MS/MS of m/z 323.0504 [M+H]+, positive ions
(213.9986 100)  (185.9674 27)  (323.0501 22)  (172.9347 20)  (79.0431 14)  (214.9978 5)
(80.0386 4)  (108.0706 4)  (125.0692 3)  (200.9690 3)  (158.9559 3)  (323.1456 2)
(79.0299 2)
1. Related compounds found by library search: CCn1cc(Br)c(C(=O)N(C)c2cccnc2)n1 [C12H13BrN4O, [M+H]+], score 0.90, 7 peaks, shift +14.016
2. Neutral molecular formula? C13H15BrN4O
3. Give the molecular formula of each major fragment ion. 213.9986 C7H9BrN3+, 185.9674 C5H5BrN3+, 172.9347 C4H2BrN2O+, 108.0706 C6H8N2+, 79.0431 C5H5N+
4. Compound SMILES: n1ccc(N(C)C(=O)c2c(Br)cnn2CC)cc1C
5. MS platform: Bruker timsTOF Pro 2
6. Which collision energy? stepped 20/40/60 eV
7. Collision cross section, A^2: 163.7
